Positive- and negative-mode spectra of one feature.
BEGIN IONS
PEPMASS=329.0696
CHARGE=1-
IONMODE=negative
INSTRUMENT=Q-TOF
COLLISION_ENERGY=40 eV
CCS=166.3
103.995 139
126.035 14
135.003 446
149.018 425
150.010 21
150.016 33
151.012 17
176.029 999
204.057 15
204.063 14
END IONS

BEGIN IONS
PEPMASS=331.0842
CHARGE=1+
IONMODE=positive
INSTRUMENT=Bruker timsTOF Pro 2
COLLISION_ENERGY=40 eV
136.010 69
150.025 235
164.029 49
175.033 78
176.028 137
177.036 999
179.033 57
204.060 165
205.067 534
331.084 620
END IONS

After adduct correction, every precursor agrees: 330.0769 from 329.0696 as [M-H]-; 330.0769 from 331.0842 as [M+H]+.
Question: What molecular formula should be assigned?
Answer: C13H13F3N4OS
Question: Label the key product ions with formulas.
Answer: from the [M+H]+ precursor, 204.060 C10H10N3S+
Question: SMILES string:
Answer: O=C(NCC(F)(F)F)C1CCCN1c1ncnc2ccsc12
